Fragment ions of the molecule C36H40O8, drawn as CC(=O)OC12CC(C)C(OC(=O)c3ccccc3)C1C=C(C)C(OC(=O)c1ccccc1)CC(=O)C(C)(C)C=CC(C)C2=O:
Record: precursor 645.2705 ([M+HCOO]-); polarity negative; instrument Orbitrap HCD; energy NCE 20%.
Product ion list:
strong (>30%): 121.0292 [C7H5O2-]
medium (5-30%): 269.1745
weak (<5%): 267.1583 377.1941 44.9979 [CHO2-]
